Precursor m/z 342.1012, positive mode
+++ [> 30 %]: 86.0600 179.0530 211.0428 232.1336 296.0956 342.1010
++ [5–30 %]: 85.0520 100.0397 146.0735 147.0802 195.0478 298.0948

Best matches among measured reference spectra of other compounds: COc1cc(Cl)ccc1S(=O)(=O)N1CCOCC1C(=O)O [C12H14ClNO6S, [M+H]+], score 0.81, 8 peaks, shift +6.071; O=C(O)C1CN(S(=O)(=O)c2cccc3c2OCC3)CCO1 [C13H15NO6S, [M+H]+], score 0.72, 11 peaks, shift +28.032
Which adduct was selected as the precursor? [M+H]+
Calculate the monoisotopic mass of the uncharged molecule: 341.0933
Possible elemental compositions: C15H19NO6S (+1.8 ppm), C9H17F5N3O3P (+3.4 ppm), C10H21Cl2N7S (-5.0 ppm), C19H19NOS2 (+9.1 ppm); 79 CHNOPSFCl formulas within 10 ppm
Neutral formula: C15H19NO6S
Assigned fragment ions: 296.0956 C14H18NO4S+, 211.0428 C10H11O3S+, 195.0478 C10H11O2S+, 179.0530 C10H11OS+, 86.0600 C4H8NO+
Number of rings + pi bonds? 7
Give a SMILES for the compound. CC1(C)Cc2cccc(S(=O)(=O)N3CCOC(C(=O)O)C3)c2O1
Instrument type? Bruker timsTOF Pro 2
Which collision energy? 20 eV
Collision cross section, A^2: 168.4
